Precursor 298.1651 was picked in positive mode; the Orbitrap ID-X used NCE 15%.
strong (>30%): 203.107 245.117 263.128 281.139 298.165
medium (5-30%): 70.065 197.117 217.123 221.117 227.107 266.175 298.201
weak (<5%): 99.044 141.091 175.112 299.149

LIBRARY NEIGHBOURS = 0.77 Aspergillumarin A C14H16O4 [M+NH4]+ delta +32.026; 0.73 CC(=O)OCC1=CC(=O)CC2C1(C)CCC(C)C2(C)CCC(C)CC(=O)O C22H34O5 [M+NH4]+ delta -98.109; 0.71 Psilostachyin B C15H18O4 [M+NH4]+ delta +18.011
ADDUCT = [M+NH4]+
NEUTRAL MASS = 280.1311
FORMULA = C15H20O5
FRAGMENTS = 281.139 C15H21O5+; 263.128 C15H19O4+; 245.117 C15H17O3+; 227.107 C15H15O2+; 221.117 C13H17O3+; 217.123 C14H17O2+; 203.107 C13H15O2+; 197.117 C11H17O3+
NP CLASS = Terpenoids / Sesquiterpenoids
SMILES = C=C1C(=O)OC2C1CCC(C)C1(CCC(=O)O1)C2(C)O
MAIN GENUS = Ambrosia
